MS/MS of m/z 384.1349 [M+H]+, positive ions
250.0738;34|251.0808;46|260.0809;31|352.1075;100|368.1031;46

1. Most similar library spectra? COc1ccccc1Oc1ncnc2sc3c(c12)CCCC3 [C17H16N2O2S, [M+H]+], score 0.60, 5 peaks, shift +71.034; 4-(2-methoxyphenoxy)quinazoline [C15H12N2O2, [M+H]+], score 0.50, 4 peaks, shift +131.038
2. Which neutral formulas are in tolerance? C10H24F3N5O3S2 (+0.9 ppm), C23H17N3O3 (+1.6 ppm), C15H27ClFN3OS2 (+2.1 ppm), C14H23ClFN3O6 (+4.4 ppm); 58 CHNOPSFCl formulas within 5 ppm
3. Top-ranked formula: C23H17N3O3
4. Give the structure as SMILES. COc1cccc(N=c2oc3cc(O)ccc3cc2-c2nc3ccccc3[nH]2)c1
5. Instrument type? Orbitrap ID-X
6. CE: NCE 60
